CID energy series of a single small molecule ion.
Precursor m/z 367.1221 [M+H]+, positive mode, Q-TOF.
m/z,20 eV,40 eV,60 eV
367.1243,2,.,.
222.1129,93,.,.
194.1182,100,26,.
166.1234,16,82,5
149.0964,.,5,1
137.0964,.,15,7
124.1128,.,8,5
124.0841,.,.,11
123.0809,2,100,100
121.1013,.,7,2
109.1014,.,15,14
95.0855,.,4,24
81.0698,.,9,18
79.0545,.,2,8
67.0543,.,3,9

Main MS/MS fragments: 222.1129 C12H16NO3+, 137.0964 C9H13O+, 123.0809 C8H11O+, 109.1014 C8H13+, 95.0855 C7H11+, 81.0698 C6H9+. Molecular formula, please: C18H20ClFN2O3. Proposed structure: O=C(CN1C(=O)CC2(CCCCC2)CC1=O)Nc1ccc(F)c(Cl)c1. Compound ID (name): N-(3-chloro-4-fluorophenyl)-2-{2,4-dioxo-3-azaspiro[5.5]undecan-3-yl}acetamide.
